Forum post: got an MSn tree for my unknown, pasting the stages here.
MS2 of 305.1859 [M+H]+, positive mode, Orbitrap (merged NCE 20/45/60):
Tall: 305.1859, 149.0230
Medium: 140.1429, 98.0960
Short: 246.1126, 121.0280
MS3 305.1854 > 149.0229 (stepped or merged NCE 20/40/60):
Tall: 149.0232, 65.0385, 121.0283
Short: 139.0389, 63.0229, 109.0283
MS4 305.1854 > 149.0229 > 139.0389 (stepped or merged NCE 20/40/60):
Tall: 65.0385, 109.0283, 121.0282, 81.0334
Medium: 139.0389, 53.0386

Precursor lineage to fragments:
C17H25N2O3+ -(C9H20N2)-> C8H5O3+
formula: C17H24N2O3
smiles: CC(C)N1CCC(CNC(=O)c2ccc3c(c2)OCO3)CC1
